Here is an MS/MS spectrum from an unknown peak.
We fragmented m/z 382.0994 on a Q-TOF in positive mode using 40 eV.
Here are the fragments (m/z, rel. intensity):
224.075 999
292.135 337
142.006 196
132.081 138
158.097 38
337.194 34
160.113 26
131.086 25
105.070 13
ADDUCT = [M+H]+
NEUTRAL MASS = 381.0914
FORMULA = C17H20ClN3O3S
RDBE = 9
GROUPS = amide; aniline nitrogen; sulfonamide; benzene ring; aryl chloride
SMILES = C1CN(c2ccc(C(C)NC(=O)c3cc(Cl)cn3C)cc2)S(=O)(=O)C1
